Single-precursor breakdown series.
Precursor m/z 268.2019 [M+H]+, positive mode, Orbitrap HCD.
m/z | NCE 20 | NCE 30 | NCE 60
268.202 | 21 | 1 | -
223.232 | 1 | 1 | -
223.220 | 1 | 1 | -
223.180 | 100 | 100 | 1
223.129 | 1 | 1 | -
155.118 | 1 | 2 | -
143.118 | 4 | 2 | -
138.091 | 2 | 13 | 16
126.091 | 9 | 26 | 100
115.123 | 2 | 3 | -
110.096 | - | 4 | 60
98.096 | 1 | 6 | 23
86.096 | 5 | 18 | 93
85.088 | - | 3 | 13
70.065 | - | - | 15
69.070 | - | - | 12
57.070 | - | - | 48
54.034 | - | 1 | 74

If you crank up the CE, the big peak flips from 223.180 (C13H23N2O+) to 126.091 (C7H12NO+).
Question: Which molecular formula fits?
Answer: C14H25N3O2
Question: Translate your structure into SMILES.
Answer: CC(C)C(C)(NCc1nc(C(C)(C)C)co1)C(N)=O
